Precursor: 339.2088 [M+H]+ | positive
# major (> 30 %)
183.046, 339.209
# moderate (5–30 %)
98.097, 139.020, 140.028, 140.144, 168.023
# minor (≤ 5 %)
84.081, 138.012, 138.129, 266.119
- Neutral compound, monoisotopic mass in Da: 338.2006
- Suggest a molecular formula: C18H27FN2O3
- What's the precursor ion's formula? C18H28FN2O3+
- Total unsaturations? 6
- Elucidated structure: CCCCN1CCC(NC(=O)c2c(F)ccc(OC)c2OC)CC1
- Instrument: Bruker timsTOF Pro 2
- Collision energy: stepped 20/40/60 eV
- CCS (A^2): 180.0
